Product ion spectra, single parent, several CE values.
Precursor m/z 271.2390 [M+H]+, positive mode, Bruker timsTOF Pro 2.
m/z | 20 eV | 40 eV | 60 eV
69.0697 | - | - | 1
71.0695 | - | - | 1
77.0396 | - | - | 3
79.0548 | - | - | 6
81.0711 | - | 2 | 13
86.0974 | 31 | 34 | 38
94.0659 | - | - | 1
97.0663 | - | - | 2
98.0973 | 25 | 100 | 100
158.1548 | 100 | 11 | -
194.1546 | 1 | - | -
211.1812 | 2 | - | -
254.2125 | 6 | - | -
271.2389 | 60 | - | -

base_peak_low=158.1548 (C9H20NO+); base_peak_high=98.0973 (C6H12N+)
Fragments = 158.1548 C9H20NO+; 98.0973 C6H12N+; 86.0974 C5H12N+; 81.0711 C6H9+
Formula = C15H30N2O2
Smiles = CCCOC1CCCN(C(=O)C(N)CC(C)C)CC1
Name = (2S)-2-amino-4-methyl-1-(4-propoxyazepan-1-yl)pentan-1-one
